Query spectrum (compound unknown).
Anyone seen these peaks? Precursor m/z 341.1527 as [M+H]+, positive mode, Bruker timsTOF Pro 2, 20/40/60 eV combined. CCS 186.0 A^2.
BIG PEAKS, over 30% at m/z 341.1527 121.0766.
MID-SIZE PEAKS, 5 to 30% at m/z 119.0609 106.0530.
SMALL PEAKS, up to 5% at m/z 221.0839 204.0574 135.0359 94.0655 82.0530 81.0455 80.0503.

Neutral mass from [M+H]+: 341.1527 - 1.0073 = 340.1454 Da.
59 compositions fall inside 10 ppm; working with C17H17FN6O (+1.9 ppm; RDBE 12).
Fragment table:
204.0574 C10H7FN3O+, loss of C7H11N3
119.0609 C7H7N2+, loss of C10H11FN4O
Proposed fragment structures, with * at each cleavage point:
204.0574 *C(=O)c1nc(C)n(-c2ccc(F)cc2)n1
119.0609 *C1CC(C)n2ccnc21
Our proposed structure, C1C(NC(=O)c2nc(C)n(-c3ccc(F)cc3)n2)c2nccn2C1C, matches the formula C17H17FN6O.
